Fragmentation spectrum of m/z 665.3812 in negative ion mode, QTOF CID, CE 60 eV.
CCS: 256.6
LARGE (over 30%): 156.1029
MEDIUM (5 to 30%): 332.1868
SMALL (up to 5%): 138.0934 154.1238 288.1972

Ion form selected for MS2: [2M-H]-
Which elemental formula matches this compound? C19H27NO4
Which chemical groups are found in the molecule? carboxylic acid; amide; methoxy; benzene ring; piperidine
Resolved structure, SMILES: COc1ccc(CCCC(=O)N2CCCCC2CCC(=O)O)cc1
